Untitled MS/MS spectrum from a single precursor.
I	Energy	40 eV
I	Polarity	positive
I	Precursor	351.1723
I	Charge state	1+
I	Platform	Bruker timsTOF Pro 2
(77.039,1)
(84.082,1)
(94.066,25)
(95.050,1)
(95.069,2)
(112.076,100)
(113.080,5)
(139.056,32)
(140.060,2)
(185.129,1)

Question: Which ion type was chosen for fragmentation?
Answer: [M+H]+
Question: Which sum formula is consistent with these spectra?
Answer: C18H23FN2O4
Question: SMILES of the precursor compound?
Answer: COc1ccc(CC(=O)N2C(C(=O)N(C)C)CC3OCCC32)cc1F
